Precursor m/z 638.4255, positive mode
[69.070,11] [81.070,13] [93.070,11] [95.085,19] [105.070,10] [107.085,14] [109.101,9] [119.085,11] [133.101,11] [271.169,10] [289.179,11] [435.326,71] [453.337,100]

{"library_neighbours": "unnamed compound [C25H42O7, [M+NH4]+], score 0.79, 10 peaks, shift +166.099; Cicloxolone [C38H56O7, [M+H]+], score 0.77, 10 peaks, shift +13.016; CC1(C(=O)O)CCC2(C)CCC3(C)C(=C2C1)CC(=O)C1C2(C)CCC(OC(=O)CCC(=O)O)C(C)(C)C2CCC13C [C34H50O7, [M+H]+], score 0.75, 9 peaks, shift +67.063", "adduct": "[M+NH4]+", "neutral_mass": "620.3924", "candidate_formulas": "C35H55F2N2O3P (-0.3 ppm), C35H56O9 (-1.2 ppm), C31H58ClFN4O3S (+2.3 ppm), C32H57FO10 (-3.1 ppm), C26H53ClN10O5 (+4.5 ppm); 136 CHNOPSFCl formulas within 5 ppm", "formula": "C35H56O9", "fragments": "453.337 C30H45O3+; 435.326 C30H43O2+; 95.085 C7H11+", "class": "Lipids and lipid-like molecules > Steroids and steroid derivatives > Steroidal glycosides", "smiles": "C1C(O)C2(C)C3CCC4C(C)(C)C(OC5OCC(O)C(O)C5O)CCC45CC35CC(O)C2(C)C1C(C)CCC=C(C)C(=O)O", "instrument": "Orbitrap ID-X", "collision_energy": "merged NCE 15/20/60"}
